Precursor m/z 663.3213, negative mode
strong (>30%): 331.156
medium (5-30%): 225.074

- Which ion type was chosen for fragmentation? [2M-H]-
- Which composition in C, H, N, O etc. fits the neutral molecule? C20H20N4O
- Elucidated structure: CC(C(=O)Nc1cccc(-c2nc(C3CC3)n[nH]2)c1)c1ccccc1
- Instrument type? Bruker timsTOF Pro 2
- Which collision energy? 20/40/60 eV combined
- Collision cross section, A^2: 262.3
